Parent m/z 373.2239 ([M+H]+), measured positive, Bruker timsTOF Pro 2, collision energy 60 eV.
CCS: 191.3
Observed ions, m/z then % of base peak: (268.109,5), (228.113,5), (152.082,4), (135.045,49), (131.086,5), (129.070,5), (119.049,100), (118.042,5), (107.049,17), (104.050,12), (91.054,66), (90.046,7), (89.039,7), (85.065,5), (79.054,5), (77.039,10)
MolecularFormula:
C20H28N4O3
Structure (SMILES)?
CC1CCOC1c1nn(Cc2cccc(C(=O)N(C)C)c2)c(=O)n1C(C)C
